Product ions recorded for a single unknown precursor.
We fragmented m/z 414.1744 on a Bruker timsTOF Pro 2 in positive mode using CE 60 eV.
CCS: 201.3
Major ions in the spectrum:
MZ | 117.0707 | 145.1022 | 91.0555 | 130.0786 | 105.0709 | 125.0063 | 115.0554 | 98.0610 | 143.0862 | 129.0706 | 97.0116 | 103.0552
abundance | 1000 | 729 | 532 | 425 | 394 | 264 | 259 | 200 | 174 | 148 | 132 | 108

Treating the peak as [M+H]+ leaves a neutral of 414.1744 - 1.0073 = 413.1671 Da.
Taking C23H27NO4S from the 121 candidates at 10 ppm (+2.5 ppm error, RDBE 11).
Peak-by-peak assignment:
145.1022 C11H13+, loss of C12H15NO4S
143.0862 C11H11+, loss of C12H17NO4S
130.0786 C10H10+, loss of C13H18NO4S
125.0063 C6H5OS+, loss of C17H23NO3
117.0707 C9H9+, loss of C14H19NO4S
115.0554 C9H7+, loss of C14H21NO4S
105.0709 C8H9+, loss of C15H19NO4S
98.0610 C5H8NO+, loss of C18H20O3S
91.0555 C7H7+, loss of C16H21NO4S
What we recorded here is 4-(benzenesulfonyl)-N-(3-methyl-3-phenylcyclobutyl)oxane-4-carboxamide, with formula C23H27NO4S and SMILES CC1(c2ccccc2)CC(NC(=O)C2(S(=O)(=O)c3ccccc3)CCOCC2)C1.
